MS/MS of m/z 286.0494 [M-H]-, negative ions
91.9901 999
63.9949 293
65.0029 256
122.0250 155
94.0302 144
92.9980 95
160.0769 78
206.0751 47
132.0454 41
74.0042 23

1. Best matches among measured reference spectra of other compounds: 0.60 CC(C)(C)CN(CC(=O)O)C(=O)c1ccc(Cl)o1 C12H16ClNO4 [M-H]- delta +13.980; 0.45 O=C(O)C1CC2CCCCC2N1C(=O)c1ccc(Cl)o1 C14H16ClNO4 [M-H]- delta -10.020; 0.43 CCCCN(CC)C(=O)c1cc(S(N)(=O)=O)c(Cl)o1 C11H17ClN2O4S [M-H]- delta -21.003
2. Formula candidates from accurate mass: C12H14ClNO5 (+2.2 ppm), C16H8F3NO (+3.1 ppm), C14H5N7O (+3.9 ppm), C13H9N3O5 (+8.6 ppm); 45 CHNOPSFCl formulas within 10 ppm
3. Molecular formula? C12H14ClNO5
4. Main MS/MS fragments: 122.0250 C6H4NO2-; 94.0302 C5H4NO-; 65.0029 C4HO-
5. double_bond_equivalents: 6
6. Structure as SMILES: O=C(O)CN(C(=O)c1ccc(Cl)o1)C1CCOCC1
7. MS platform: Bruker timsTOF Pro 2
8. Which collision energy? 60 eV
9. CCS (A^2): 166.1
